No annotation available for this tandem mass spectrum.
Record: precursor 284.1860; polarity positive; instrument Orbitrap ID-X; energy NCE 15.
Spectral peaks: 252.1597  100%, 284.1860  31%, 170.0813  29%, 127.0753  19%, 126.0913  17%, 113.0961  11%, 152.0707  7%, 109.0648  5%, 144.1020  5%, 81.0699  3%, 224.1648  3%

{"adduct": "[M+H]+", "formula": "C15H25NO4", "smiles": "COC1(C(=O)NC2CCC(C(=O)O)CC2)CCCCC1"}
